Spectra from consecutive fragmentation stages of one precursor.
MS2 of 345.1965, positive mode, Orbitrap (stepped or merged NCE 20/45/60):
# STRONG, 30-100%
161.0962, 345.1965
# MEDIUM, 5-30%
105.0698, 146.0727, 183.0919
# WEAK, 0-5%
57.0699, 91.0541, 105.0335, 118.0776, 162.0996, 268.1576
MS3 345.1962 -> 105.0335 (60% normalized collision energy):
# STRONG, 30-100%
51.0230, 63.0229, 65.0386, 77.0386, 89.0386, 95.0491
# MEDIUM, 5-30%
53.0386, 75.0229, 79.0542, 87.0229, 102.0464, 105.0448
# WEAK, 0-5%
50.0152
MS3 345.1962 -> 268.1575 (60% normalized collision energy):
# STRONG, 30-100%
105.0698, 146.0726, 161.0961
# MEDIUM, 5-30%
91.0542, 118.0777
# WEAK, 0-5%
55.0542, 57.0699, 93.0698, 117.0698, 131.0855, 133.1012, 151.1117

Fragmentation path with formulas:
C23H25N2O+ -(C16H20N2)-> C7H5O+
C23H25N2O+ -(C6H5)-> C17H20N2O+
Q: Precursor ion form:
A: [M+H]+
Q: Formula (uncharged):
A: C23H24N2O
Q: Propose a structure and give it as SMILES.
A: CC(C)(C)c1ccc(C(=O)Nc2ccc(Nc3ccccc3)cc2)cc1
